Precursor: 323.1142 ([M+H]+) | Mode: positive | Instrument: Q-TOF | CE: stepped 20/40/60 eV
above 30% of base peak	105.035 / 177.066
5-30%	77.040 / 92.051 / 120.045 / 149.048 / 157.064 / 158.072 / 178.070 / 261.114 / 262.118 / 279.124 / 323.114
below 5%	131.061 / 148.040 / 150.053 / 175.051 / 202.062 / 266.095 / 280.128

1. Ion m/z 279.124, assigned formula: C16H15N4O+
2. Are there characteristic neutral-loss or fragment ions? 77.040 = phenyl
3. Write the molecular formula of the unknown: C17H14N4O3
4. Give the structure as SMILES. Cn1c(=O)oc2ccc(NCc3noc(-c4ccccc4)n3)cc21
5. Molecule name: 3-methyl-5-{[(5-phenyl-1,2,4-oxadiazol-3-yl)methyl]amino}-2,3-dihydro-1,3-benzoxazol-2-one
